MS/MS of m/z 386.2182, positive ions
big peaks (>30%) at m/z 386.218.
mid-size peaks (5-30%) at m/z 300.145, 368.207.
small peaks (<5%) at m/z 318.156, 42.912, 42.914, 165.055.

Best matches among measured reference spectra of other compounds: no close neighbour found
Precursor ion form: [M+H]+
Monoisotopic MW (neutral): 385.2114
Formula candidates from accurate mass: C16H32FNO8 (-0.7 ppm), C20H27N5O3 (-1.2 ppm), C11H29FN9O3P (-1.5 ppm), C15H27F4N5O2 (+2.2 ppm), C20H30ClF2N3 (+3.4 ppm); 25 CHNOPSFCl formulas within 5 ppm
What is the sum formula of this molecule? C20H27N5O3
Compound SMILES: Cc1cn2c3c(=O)n(CC(=O)C(C)(C)C)c(=O)n(C)c3nc2n1C1CCCC1
Which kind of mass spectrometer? Orbitrap ID-X
CE: 20% (normalized)
